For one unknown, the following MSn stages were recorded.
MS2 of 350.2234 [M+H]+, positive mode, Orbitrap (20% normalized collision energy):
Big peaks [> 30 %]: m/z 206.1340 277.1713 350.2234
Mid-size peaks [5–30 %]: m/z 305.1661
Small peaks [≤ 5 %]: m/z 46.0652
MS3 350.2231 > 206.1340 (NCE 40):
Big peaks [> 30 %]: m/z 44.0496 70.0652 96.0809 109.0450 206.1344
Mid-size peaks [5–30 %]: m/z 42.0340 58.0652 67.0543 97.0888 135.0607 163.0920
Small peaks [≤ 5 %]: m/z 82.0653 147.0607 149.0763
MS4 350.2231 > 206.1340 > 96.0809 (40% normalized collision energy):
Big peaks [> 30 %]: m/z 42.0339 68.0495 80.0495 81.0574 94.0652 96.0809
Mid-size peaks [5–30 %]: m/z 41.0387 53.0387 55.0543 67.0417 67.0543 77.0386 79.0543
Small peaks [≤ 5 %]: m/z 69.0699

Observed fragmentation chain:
C19H29FN3O2+ -(C6H12N2O2)-> C13H17FN+ -(C7H7F)-> C6H10N+
Formula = C19H28FN3O2
Smiles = C1(Cc2cccc(F)c2)CCN(CC(=O)NC(C)C(=O)N(C)C)CC1
